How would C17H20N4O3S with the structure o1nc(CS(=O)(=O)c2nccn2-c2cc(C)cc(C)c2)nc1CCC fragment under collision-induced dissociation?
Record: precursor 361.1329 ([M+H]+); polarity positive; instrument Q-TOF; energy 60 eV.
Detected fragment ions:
91.0547 12
105.0703 13
130.0657 42
131.0733 52
132.0811 48
144.0816 16
145.0888 15
158.0843 12
160.0769 34
171.0891 16
173.1082 100
176.0433 17
